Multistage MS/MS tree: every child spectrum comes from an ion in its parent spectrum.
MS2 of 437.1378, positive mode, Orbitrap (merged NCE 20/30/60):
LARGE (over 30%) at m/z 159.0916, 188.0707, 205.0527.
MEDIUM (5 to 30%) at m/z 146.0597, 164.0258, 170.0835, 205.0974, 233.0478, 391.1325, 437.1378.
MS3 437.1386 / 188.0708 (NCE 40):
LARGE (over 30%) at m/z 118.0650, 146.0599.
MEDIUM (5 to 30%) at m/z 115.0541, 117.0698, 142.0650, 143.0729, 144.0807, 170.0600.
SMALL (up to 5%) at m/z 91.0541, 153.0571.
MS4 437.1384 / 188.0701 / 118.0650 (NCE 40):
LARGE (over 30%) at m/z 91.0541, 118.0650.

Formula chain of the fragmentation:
C23H22ClN4O3+, minus C12H12ClN3O gives C11H10NO2+, minus C3H2O2 gives C8H8N+
1. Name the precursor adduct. [M+H]+
2. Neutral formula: C23H21ClN4O3
3. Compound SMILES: c1[nH]c2ccccc2c1CC(NC(=O)Cc1c(-c2ccc(Cl)cc2)n[nH]c1C)C(=O)O
